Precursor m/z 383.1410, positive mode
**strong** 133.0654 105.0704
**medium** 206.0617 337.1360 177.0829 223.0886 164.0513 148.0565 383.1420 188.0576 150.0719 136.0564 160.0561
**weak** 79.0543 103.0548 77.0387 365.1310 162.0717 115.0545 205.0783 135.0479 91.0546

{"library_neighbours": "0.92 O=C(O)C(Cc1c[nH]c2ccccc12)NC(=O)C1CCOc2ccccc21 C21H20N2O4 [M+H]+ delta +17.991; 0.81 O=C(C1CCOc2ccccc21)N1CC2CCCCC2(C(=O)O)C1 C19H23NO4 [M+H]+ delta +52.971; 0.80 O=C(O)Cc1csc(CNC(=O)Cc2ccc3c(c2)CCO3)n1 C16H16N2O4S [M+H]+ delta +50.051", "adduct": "[M+H]+", "neutral_mass": "382.1329", "candidate_formulas": "C14H24F5O4P (+1.3 ppm), C21H19FN2O4 (+2.2 ppm), C14H27N2O6PS (+2.6 ppm), C16H25F2O6P (-5.1 ppm), C10H23N8O4PS (+9.6 ppm); 131 CHNOPSFCl formulas within 10 ppm", "formula": "C21H19FN2O4", "precursor_ion": "C21H20FN2O4+", "diagnostic_ions": "77.0387 = phenyl", "smiles": "O=C(O)C(Cc1c[nH]c2cc(F)ccc12)NC(=O)C1CCOc2ccccc21", "instrument": "Bruker timsTOF Pro 2", "collision_energy": "stepped 20/40/60 eV", "ccs": "182.9"}
